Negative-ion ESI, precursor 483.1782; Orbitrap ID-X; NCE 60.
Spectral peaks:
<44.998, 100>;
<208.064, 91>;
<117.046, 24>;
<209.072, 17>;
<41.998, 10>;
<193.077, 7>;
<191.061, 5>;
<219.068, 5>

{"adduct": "[M+HCOO]-", "formula": "C25H22N6O2", "groups": "amide; methoxy; benzene ring; pyridine; indole", "smiles": "COc1ccccc1-n1nnc(C(=O)NCCc2c[nH]c3ccccc23)c1-c1ccccn1"}
